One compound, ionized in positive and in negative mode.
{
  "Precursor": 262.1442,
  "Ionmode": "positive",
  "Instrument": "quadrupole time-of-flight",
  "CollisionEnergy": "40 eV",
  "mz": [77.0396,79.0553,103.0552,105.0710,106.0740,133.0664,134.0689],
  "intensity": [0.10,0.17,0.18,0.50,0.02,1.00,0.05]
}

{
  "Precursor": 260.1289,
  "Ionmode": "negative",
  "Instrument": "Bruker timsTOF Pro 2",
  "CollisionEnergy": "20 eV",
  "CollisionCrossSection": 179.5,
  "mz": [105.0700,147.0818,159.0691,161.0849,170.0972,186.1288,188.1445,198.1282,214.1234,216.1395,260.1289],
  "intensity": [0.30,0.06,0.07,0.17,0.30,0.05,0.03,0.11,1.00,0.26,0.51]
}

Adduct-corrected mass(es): 261.1369 from 262.1442 as [M+H]+; 261.1362 from 260.1289 as [M-H]-.
Formula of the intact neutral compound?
C15H19NO3
Note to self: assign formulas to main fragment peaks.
from the [M-H]- precursor, 216.1395 C14H18NO-, 214.1234 C14H16NO-, 170.0972 C12H12N-, 161.0849 C10H11NO-, 105.0700 C8H9-
Candidate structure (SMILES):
CCc1ccc(C(=O)N(CC(=O)O)CC2CC2)cc1
